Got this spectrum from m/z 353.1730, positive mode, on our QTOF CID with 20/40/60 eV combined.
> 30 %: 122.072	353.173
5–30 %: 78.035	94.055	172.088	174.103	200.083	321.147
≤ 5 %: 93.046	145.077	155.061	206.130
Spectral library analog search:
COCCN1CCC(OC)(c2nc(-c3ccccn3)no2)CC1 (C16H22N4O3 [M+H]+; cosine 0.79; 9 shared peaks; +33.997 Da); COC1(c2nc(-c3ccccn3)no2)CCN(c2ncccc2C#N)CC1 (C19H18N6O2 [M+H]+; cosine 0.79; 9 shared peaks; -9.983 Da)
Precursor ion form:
[M+H]+
Which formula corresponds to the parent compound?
C18H20N6O2
What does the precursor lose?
CH4O (methanol) to 321.147
Which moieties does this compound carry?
methoxy, tertiary amine, pyridine, piperidine, pyrimidine
Connectivity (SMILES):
COC1(c2nc(-c3ccccn3)no2)CCN(Cc2ncccn2)CC1
